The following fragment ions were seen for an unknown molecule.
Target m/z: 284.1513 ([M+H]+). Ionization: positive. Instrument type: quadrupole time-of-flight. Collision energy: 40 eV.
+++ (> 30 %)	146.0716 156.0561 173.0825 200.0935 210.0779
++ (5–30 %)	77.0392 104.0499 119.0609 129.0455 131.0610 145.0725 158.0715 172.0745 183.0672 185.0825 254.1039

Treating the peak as [M+H]+ leaves a neutral of 284.1513 - 1.0073 = 283.1440 Da.
For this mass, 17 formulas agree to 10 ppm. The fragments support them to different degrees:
C12H18FN5O2 -1.5 ppm, 37%
C15H17N5O +2.5 ppm, 97%
C13H22N3O2P -3.3 ppm, 34%
C14H21NO5 +7.2 ppm, 50%
C12H21N5OS -9.4 ppm, 34%
Fragment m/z 129.0455 (C8H5N2+) is derivable from C15H17N5O only; C14H21NO5 lacks the atoms for it.
The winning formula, C15H17N5O, shows a +2.5 ppm deviation and RDBE 10.
Candidate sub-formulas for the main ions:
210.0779 C11H8N5+, loss of C4H10O
200.0935 C10H10N5+, loss of C5H8O
158.0715 C9H8N3+, loss of C6H10N2O
156.0561 C9H6N3+, loss of C6H12N2O
146.0716 C8H8N3+, loss of C7H10N2O
Fragmentation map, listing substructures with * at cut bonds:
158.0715 *Cc1nncn1-c1ccccc1
156.0561 *Cc1nncn1-c1ccccc1
146.0716 *c1nncn1-c1ccccc1
It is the C15H17N5O compound drawn as CCC(C)c1nc(Cc2nncn2-c2ccccc2)no1.
